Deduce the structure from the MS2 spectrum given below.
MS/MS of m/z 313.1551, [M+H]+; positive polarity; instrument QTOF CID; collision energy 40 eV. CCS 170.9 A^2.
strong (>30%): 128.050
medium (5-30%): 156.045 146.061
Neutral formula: C18H20N2O3. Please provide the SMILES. O=C(O)CCC1CCCN(C(=O)c2cc3ccccc3cn2)C1.
